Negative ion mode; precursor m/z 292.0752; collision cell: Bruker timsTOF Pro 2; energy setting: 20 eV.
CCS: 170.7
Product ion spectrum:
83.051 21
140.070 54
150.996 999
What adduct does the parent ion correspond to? [M-H]-
Which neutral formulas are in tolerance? C8H16ClN7OS (-0.3 ppm), C15H16ClNO3 (+2.1 ppm), C7H14F3N3O6 (-3.4 ppm); 42 CHNOPSFCl formulas within 10 ppm
What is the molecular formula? C15H16ClNO3
Which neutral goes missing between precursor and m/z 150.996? C7H11NO2
Total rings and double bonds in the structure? 8
Propose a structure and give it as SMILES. O=C(NCC(CO)C1CC1)c1oc2ccccc2c1Cl
Name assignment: 3-chloro-N-(2-cyclopropyl-3-hydroxypropyl)-1-benzofuran-2-carboxamide
